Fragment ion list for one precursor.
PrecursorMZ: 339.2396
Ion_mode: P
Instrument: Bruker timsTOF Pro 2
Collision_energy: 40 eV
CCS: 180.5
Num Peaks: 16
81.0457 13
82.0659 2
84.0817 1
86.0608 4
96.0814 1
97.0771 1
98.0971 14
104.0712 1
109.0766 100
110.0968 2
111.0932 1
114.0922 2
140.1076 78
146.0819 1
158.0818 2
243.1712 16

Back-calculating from [M+H]+, 339.2396 - 1.0073 yields a neutral mass of 338.2323 Da.
Elemental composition C17H30N4O3 (+1.6 ppm, RDBE 5), picked from 18 formulas within 10 ppm.
Assign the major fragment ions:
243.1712 C12H23N2O3+, loss of C5H8N2
140.1076 C8H14NO+, loss of C9H17N3O2
109.0766 C6H9N2+, loss of C11H22N2O3
98.0971 C6H12N+, loss of C11H19N3O3
86.0608 C4H8NO+, loss of C13H23N3O2
81.0457 C4H5N2+, loss of C13H26N2O3
Fragment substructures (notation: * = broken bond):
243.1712 *CN1CC(COCC(=O)N(C)C)OC(C)(C)C1
140.1076 *CC1CN(C*)CC(C)(C)O1
109.0766 *Cc1nccn1CC
86.0608 *CC(=O)N(C)C
Candidate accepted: CCn1ccnc1CN1CC(COCC(=O)N(C)C)OC(C)(C)C1, C17H30N4O3.
Note: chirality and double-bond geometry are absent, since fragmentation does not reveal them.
